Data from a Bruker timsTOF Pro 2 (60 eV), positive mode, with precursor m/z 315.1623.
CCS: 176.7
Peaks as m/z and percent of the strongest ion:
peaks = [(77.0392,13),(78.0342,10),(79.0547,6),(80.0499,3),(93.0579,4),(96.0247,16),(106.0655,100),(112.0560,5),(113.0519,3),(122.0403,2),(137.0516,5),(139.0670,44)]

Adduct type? [M+H]+
Computed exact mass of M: 314.1543
Propose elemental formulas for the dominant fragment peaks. 139.0670 C7H8FN2+; 137.0516 C7H6FN2+; 106.0655 C7H8N+; 96.0247 C5H3FN+; 80.0499 C5H6N+; 78.0342 C5H4N+
Propose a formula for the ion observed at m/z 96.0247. C5H3FN+
Which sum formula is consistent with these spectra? C17H19FN4O
Structure, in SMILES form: O=C(CCc1ccncc1)N1CCN(c2ccc(F)cn2)CC1
Identify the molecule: 1-[4-(5-fluoropyridin-2-yl)piperazin-1-yl]-3-(pyridin-4-yl)propan-1-one
